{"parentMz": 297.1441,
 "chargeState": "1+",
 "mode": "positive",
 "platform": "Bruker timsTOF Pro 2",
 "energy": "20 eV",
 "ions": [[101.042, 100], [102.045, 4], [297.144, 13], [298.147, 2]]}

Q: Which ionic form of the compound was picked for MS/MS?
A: [M+H]+
Q: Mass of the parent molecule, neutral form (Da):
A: 296.1359
Q: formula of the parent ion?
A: C15H22FN2OS+
Q: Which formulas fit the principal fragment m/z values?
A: 101.042 C5H9S+
Q: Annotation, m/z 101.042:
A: C5H9S+
Q: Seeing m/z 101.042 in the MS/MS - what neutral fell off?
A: C10H13FN2O
Q: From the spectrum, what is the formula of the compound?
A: C15H21FN2OS
Q: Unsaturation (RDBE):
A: 6
Q: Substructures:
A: amide, secondary amine, thioether, benzene ring, aryl fluoride
Q: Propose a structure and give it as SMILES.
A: NC(=O)C(CNC1CCCSC1)Cc1ccc(F)cc1
